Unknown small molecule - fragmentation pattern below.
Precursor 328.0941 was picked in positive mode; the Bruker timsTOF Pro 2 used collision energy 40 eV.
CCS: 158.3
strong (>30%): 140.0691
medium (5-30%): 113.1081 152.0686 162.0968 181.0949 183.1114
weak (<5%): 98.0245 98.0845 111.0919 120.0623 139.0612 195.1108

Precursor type [M+H]+; M(neutral) = 328.0941 - 1.0073 = 327.0868 Da.
Accurate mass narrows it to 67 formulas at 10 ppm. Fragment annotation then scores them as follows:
C11H16F3N3O3S +1.2 ppm, 100%
C9H19ClN5O4P +1.5 ppm, 100%
C10H15F2N3O7 -3.0 ppm, 100%
C8H15ClFN7O4 +3.1 ppm, 100%
C15H14N5O2P -5.2 ppm, 100%
No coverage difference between C11H16F3N3O3S and C10H15F2N3O7 was observed; formula = C11H16F3N3O3S (+1.2 ppm, RDBE 4).
Product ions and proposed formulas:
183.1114 C7H14F3N2+, loss of C4H3NO3S
181.0949 C7H12F3N2+, loss of C4H5NO3S
152.0686 C6H9F3N+, loss of C5H8N2O3S
140.0691 C5H9F3N+, loss of C6H8N2O3S
120.0623 C5H8F2N+, loss of C6H9FN2O3S
113.1081 C6H13N2+, loss of C5H4F3NO3S
Fragment-to-structure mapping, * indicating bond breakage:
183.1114 *N1CCN(C(C)C(F)(F)F)CC1
181.0949 *N1CCN(C(C)C(F)(F)F)CC1
113.1081 *C(C)N1CCN(*)CC1
So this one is 1-[(1,2-oxazol-3-yl)methanesulfonyl]-4-(1,1,1-trifluoropropan-2-yl)piperazine, C11H16F3N3O3S, with SMILES CC(N1CCN(S(=O)(=O)Cc2ccon2)CC1)C(F)(F)F.
